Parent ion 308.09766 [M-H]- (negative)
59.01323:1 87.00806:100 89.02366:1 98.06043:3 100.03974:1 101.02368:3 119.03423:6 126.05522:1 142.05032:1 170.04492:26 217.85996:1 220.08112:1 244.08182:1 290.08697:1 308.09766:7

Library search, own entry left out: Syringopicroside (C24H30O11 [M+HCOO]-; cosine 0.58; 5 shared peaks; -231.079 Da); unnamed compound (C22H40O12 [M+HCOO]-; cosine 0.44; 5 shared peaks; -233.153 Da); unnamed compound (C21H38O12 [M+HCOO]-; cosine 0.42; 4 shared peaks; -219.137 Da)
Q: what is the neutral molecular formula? C11H19NO9
Rings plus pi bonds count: 3
Best-matching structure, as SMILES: CC(=O)NC1C(O)CC(O)(C(=O)O)OC1C(O)C(O)CO
Name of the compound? N-acetylneuraminic acid
Which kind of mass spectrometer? Orbitrap ID-X
CE: 20% (normalized)
